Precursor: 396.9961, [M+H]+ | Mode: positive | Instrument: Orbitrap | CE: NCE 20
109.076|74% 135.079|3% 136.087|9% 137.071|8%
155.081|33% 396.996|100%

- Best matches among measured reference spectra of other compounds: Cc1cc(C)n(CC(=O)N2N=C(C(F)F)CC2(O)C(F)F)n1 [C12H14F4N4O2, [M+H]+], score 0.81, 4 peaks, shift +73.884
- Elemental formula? C14H13BrN4O3S
- SMILES: Cc1c(CC(=O)NS(=O)(=O)c2cc(Br)cc(C#N)c2)cnn1C
